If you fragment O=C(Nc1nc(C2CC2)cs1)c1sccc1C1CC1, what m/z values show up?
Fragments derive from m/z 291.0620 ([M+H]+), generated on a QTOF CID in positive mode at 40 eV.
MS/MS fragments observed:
          mz            I        label
--------------------------------------
      77.039            3
      79.054           11
     123.027          100       C7H7S+
     125.023            5
     151.022            8      C8H7OS+
CCS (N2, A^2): 164.8
